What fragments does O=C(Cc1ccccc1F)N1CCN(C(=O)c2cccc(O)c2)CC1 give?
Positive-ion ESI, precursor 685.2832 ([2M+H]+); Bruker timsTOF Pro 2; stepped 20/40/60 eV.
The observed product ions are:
strong (>30%): 121.029 343.145
medium (5-30%): 207.114
weak (<5%): 93.035
Collision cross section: 238.7
